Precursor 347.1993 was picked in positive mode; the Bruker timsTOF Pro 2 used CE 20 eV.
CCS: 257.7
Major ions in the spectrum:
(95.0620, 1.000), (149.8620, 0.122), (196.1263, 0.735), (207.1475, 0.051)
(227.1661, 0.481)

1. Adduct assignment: [M+H]+
2. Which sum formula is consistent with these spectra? C17H23FN6O
3. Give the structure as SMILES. CN(CC1CC(F)CN1Cc1ccnn1C)C(=O)Nc1cccnc1
